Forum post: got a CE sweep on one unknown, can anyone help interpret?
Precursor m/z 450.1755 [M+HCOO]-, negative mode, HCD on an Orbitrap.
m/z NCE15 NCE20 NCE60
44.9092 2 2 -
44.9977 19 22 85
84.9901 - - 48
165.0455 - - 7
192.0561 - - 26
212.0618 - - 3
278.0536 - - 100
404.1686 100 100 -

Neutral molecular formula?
C20H22F3N5O
Compound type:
Organoheterocyclic compounds > Azoles > Imidazoles
Structure, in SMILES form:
CN1CCC(CNc2ccc3ncc(-c4cccc(OC(F)(F)F)c4)n3n2)CC1
